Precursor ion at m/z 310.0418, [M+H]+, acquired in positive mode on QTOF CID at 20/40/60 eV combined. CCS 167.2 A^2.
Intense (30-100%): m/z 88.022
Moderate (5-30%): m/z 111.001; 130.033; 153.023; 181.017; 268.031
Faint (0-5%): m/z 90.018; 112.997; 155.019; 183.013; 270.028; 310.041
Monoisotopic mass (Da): 309.0339
Top-ranked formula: C13H12ClN3O2S
Which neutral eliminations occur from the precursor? C2H2O (ketene) to 268.031
Predicted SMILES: CC(=O)N1CSCC1c1nc(-c2cccc(Cl)c2)no1
